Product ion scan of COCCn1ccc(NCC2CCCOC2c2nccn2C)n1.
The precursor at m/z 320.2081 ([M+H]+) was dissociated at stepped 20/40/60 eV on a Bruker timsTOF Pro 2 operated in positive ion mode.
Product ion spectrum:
large (30-100%): m/z 320.209 [C16H26N5O2+] / 167.119 [C9H15N2O+]
medium (5-30%): m/z 179.119 [C10H15N2O+] / 154.098 [C7H12N3O+] / 149.108 [C9H13N2+] / 122.080 / 121.077 [C7H9N2+] / 107.061 [C6H7N2+]
small (0-5%): m/z 133.077 [C8H9N2+] / 111.056 [C5H7N2O+] / 95.062 [C5H7N2+]
